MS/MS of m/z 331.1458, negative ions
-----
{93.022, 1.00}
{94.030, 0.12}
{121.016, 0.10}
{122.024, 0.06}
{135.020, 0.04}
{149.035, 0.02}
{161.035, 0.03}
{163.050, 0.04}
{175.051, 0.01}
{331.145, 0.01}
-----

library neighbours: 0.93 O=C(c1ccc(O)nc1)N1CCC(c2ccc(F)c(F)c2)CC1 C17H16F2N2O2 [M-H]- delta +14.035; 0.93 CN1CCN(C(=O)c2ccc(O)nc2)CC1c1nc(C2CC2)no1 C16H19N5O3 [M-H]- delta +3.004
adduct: [M-H]-
formula: C21H20N2O2
smiles: O=C(c1ccc(O)nc1)N1CCC(c2cccc3ccccc23)CC1
instrument: Bruker timsTOF Pro 2
collision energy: 60 eV
ccs: 194.1
